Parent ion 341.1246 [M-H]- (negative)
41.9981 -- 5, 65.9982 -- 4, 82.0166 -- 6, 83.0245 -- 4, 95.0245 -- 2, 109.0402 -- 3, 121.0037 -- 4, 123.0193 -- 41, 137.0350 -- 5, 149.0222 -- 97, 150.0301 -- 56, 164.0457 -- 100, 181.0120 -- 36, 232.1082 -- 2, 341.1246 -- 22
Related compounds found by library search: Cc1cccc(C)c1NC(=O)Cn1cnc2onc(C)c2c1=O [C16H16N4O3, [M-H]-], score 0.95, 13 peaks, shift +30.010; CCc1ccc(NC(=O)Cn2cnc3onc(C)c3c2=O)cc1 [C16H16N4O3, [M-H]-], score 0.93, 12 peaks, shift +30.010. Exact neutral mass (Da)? 342.1328. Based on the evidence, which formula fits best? C17H18N4O4. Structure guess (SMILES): CCOc1ccc(CNC(=O)Cn2cnc3onc(C)c3c2=O)cc1. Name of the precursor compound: N-[(4-ETHOXYPHENYL)METHYL]-2-{3-METHYL-4-OXO-4H,5H-[1,2]OXAZOLO[5,4-D]PYRIMIDIN-5-YL}ACETAMIDE. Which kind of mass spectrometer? Orbitrap ID-X. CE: NCE 30%.
